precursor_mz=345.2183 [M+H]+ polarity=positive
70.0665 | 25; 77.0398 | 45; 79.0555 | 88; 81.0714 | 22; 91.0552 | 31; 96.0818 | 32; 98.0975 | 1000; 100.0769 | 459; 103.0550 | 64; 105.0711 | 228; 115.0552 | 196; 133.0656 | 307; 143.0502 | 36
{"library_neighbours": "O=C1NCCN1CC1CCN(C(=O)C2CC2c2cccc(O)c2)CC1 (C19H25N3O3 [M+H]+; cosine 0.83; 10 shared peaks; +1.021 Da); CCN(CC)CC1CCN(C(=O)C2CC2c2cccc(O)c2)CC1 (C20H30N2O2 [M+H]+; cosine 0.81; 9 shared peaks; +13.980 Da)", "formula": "C20H28N2O3", "fragments": "133.0656 C9H9O+, 100.0769 C5H10NO+, 98.0975 C6H12N+", "smiles": "O=C(N1CCC(CN2CCOCC2)CC1)C1(O)Cc2ccccc2C1", "instrument": "Bruker timsTOF Pro 2", "collision_energy": "60 eV", "ccs": "180.2"}
